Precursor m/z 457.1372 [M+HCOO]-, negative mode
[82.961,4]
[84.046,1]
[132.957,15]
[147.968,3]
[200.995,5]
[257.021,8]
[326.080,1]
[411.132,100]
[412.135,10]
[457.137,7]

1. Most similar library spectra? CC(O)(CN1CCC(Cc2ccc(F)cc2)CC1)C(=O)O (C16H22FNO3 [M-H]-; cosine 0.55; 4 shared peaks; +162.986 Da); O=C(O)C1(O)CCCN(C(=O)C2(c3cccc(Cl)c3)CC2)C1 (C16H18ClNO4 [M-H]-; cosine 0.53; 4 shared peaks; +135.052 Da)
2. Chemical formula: C15H23F3N4O4S
3. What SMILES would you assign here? O=C(NC1CCN(S(=O)(=O)C(F)(F)F)CC1)N1CCC(N2CCCC2=O)C1
4. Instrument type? Bruker timsTOF Pro 2
5. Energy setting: 20/40/60 eV combined
6. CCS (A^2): 199.0
